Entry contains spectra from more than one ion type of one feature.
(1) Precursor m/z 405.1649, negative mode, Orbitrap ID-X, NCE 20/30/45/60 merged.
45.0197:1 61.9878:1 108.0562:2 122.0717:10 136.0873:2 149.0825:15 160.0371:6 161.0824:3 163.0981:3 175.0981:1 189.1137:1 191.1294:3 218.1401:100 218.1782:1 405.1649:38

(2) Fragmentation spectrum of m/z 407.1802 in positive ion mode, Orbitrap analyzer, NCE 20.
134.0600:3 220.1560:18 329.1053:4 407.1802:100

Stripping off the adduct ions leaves 406.1722 from 405.1649 as [M-H]-; 406.1729 from 407.1802 as [M+H]+.
Based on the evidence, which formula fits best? C19H21F3N6O
Peak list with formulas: from the [M+H]+ precursor, 220.1560 C11H18N5+
Connectivity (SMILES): CC1CN=C2C=C(N3CCN(C(=O)Nc4ccc(C(F)(F)F)cc4)CC3)N=CN21
What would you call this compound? 4-{3-METHYL-2H,3H-IMIDAZO[1,2-C]PYRIMIDIN-7-YL}-N-[4-(TRIFLUOROMETHYL)PHENYL]PIPERAZINE-1-CARBOXAMIDE
